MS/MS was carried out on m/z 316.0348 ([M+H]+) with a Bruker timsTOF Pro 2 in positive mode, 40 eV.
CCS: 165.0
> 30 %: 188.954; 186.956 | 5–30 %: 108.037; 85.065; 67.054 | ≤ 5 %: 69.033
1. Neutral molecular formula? C13H15BrFNO2
2. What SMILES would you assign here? O=C(NCc1ccc(Br)c(F)c1)C1CCOCC1
